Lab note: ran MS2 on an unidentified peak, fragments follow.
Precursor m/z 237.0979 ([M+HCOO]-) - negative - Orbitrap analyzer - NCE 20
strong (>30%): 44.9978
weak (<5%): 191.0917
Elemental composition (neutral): C8H16O5
Present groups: alcohol
SMILES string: CC(O)CC1OCC(O)C(O)C1O
Compound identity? Pro-xylane
